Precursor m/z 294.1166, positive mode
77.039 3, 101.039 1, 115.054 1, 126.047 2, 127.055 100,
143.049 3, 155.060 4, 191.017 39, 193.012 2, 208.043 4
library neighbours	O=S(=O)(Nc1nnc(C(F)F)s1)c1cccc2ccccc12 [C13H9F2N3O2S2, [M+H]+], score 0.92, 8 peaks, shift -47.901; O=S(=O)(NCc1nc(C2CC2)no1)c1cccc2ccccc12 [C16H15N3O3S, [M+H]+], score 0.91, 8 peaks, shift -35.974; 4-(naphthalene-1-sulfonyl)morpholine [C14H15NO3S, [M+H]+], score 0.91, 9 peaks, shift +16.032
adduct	[M+H]+
formula	C15H19NO3S
precursor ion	C15H20NO3S+
fragments	208.043 C10H10NO2S+, 191.017 C10H7O2S+, 127.055 C10H7+
diagnostic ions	77.039 = phenyl
groups	alcohol, sulfonamide, benzene ring
name	N-(4-hydroxy-3-methylbutan-2-yl)naphthalene-1-sulfonamide
smiles	CC(CO)C(C)NS(=O)(=O)c1cccc2ccccc12
instrument	Bruker timsTOF Pro 2
collision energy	stepped 20/40/60 eV
ccs	161.5
